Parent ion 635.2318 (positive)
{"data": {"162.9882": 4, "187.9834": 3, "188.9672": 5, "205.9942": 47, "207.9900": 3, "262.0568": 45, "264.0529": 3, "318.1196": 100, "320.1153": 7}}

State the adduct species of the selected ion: [2M+H]+. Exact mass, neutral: 317.1119. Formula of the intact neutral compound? C14H23NO3S2. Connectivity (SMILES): CCC(C)N(C(=O)c1cc(S(C)(=O)=O)cs1)C(C)CC. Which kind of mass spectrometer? Bruker timsTOF Pro 2. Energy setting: 20/40/60 eV combined. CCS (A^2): 236.6.
